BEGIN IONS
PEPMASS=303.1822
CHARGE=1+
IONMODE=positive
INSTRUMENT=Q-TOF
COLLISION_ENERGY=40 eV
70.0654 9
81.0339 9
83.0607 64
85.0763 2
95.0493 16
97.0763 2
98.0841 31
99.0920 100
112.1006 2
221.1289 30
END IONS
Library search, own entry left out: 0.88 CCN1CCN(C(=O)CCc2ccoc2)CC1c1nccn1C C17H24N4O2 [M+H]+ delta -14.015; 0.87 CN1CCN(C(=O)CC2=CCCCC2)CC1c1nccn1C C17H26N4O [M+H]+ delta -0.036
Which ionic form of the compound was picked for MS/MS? [M+H]+
Molecule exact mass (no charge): 302.1743
Empirical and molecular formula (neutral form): C16H22N4O2
Which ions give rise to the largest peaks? 221.1289 C12H17N2O2+, 99.0920 C5H11N2+, 98.0841 C5H10N2+, 95.0493 C6H7O+, 83.0607 C4H7N2+, 81.0339 C5H5O+, 70.0654 C4H8N+
Structure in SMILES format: CN1CCN(C(=O)CCc2ccoc2)CC1c1nccn1C
